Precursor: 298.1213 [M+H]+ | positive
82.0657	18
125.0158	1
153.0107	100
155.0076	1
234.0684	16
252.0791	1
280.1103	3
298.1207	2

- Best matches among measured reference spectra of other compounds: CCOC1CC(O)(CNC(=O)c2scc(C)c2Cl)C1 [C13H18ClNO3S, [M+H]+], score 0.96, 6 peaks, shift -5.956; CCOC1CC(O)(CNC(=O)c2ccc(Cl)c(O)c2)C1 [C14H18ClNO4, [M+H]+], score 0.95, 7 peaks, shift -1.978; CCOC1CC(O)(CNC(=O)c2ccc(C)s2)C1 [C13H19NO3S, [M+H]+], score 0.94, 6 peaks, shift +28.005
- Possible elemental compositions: C10H17F2N3O5 (+1.3 ppm), C15H20ClNO3 (+2.9 ppm), C13H16FN3O4 (+5.2 ppm), C10H17F6NO2 (-7.8 ppm), C9H18F2N5O2P (-8.7 ppm); 32 CHNOPSFCl formulas within 10 ppm
- Molecular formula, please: C15H20ClNO3
- Write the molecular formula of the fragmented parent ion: C15H21ClNO3+
- SMILES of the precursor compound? C(=O)(NCC1(O)CC(OCC)C1)c1cccc(C)c1Cl
- Instrument: Bruker timsTOF Pro 2
- CE: 20 eV
- Collision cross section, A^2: 168.3
